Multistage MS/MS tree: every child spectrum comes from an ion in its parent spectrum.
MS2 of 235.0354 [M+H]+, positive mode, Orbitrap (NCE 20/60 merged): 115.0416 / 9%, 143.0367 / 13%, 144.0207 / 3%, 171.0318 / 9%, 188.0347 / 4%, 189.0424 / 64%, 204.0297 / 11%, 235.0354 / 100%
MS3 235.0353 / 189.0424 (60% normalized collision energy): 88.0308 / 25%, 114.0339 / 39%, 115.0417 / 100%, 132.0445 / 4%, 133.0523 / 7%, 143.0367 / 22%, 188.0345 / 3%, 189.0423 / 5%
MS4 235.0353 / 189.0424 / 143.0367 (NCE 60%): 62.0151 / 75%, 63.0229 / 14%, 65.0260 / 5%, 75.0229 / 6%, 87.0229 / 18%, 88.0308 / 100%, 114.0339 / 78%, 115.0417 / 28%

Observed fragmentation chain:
C10H7N2O5+, minus NO2 gives C10H7NO3+, minus CH2O2 gives C9H5NO+
Formula: C10H6N2O5
Smiles: O=[N+]([O-])c1cccc2c(=O)c(C(=O)O)c[nH]c12
